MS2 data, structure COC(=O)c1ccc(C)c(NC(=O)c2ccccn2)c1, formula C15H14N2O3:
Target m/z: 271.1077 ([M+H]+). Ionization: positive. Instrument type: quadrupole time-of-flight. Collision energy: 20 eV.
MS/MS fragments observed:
peaks <- data.frame(m_z = c(78.034, 106.030, 134.061, 221.072, 239.082, 253.098, 271.108),
  i = c(26, 32, 4, 7, 100, 56, 11))
Collision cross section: 165.3
